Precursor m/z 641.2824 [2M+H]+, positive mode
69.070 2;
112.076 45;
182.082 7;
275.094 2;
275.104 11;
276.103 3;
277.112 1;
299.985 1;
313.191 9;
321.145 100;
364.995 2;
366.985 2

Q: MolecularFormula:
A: C16H20N2O5
Q: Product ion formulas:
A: 321.145 C16H21N2O5+, 275.104 C14H15N2O4+, 182.082 C9H12NO3+, 112.076 C6H10NO+
Q: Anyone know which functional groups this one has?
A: ester; amide; lactam; phenol; benzene ring
Q: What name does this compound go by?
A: ethyl 2-hydroxy-5-(7-oxoazepane-2-amido)benzoate
Q: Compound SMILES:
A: c1cc(O)c(C(=O)OCC)cc1NC(=O)C1CCCCC(=O)N1
Q: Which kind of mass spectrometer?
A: Bruker timsTOF Pro 2
Q: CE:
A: 40 eV
Q: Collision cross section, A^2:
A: 243.8
